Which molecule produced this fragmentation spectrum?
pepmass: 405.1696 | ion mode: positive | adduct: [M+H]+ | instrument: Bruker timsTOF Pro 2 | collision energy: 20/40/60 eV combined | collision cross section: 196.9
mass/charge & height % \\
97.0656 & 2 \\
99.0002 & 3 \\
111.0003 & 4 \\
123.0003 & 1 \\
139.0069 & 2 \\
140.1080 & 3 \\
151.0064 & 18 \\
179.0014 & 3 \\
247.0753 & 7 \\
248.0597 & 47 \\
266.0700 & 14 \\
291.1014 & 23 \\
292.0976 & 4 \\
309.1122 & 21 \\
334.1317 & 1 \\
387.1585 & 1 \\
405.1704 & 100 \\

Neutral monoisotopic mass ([M+H]+): 405.1696 - 1.0073 = 404.1623 Da
formula_candidates=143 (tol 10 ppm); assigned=C20H25ClN4O3; error=+2.0 ppm; rdbe=10
Assigned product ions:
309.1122 C14H18ClN4O2+, loss of C6H8O
248.0597 C12H11ClN3O+, loss of C8H15NO2
111.0003 C6H4Cl+, loss of C14H22N4O3
Final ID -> CC(C)c1nc(C(=O)N2CCOC3(CCOCC3)C2)nn1-c1ccccc1Cl | C20H25ClN4O3
